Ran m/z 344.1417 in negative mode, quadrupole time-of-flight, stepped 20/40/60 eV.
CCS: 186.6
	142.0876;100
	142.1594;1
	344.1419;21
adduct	[M-H]-
neutral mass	345.1489
formula	C18H20FN3O3
smiles	n1c(CC(=O)NC2(C(=O)O)CCCCC2)ccn1-c1ccc(F)cc1
